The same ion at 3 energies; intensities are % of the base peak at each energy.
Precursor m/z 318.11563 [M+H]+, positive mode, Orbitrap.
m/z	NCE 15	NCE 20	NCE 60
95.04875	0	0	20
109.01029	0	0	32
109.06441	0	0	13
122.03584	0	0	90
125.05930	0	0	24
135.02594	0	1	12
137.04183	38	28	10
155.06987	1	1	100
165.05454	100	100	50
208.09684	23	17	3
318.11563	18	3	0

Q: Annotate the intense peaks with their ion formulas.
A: 208.09684 C11H14NO3+; 165.05454 C9H9O3+; 137.04183 C8H9S+; 135.02594 C8H7S+; 125.05930 C7H9O2+; 122.03584 C7H6O2+; 109.06441 C7H9O+; 109.01029 C6H5S+
Q: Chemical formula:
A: C17H19NO3S
Q: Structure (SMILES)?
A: COc1cc(OC)cc(C(=O)NCCSc2ccccc2)c1
